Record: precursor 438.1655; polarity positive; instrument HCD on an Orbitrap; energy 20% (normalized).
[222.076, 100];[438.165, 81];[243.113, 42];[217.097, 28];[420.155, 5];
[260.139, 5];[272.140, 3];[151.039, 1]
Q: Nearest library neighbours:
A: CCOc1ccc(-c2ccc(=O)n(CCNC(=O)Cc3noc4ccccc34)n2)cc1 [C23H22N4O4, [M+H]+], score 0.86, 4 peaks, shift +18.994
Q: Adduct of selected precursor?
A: [M+H]+
Q: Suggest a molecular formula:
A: C23H23N3O6
Q: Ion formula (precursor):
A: C23H24N3O6+
Q: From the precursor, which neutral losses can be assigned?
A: H2O (water) to 420.155
Q: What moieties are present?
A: amide, benzene ring
Q: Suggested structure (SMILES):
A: c1cc(OCC)ccc1-c1ccc(=O)n(CCNC(=O)COc2ccc3c(c2)OCO3)n1
